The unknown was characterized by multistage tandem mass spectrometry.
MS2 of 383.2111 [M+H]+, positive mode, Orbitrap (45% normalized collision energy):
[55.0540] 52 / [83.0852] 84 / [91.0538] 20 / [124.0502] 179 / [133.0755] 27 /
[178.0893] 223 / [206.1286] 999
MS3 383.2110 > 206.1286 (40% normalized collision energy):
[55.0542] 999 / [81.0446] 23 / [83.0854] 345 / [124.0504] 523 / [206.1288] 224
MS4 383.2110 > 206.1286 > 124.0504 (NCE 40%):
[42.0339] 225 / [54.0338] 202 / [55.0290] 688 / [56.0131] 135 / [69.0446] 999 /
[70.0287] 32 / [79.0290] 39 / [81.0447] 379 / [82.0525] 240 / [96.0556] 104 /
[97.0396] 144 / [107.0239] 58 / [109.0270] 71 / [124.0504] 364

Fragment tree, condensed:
C18H31N4O3S+ -(C7H15NO2S)-> C11H16N3O+ -(C6H10)-> C5H6N3O+
{"formula": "C18H30N4O3S", "smiles": "Cn1cc(NC(=O)N2CCCC(CS(C)(=O)=O)C2)c(C2CCCCC2)n1"}
